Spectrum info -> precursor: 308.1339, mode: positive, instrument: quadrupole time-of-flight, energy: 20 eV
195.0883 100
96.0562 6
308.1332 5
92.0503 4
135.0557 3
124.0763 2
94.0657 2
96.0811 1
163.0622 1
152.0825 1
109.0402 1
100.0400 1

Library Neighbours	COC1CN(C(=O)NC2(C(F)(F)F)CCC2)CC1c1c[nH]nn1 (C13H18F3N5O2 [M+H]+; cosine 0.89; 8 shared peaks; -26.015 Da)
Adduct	[M+H]+
Formula	C11H16F3N5O2
Fragments	195.0883 C8H11N4O2+; 96.0562 C4H6N3+
Rdbe	5
Smiles	C1C(c2c[nH]nn2)C(OC)CN1C(=O)N(C)CC(F)(F)F
